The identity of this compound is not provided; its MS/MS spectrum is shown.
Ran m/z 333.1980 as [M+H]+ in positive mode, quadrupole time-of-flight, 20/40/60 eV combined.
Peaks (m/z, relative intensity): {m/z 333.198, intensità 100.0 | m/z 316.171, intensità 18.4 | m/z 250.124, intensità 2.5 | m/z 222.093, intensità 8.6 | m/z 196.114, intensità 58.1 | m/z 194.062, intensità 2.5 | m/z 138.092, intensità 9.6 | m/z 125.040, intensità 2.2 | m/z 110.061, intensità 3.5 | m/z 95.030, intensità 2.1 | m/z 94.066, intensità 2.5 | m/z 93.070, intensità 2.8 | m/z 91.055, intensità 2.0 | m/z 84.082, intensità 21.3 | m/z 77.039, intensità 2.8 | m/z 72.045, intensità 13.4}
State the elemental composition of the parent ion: C19H26FN2O2+. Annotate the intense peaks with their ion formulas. 316.171 C19H23FNO2+, 196.114 C11H15FNO+, 84.082 C5H10N+. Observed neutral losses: H3N (ammonia) to 316.171. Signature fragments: 84.082 = tetrahydropyridinium (piperidine type). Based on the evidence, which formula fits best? C19H25FN2O2. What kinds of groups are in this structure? amide; primary amine; benzene ring; piperidine; aryl fluoride. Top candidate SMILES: NC1C2CCC(C2)C1C(=O)N1CCC(Oc2ccc(F)cc2)CC1.
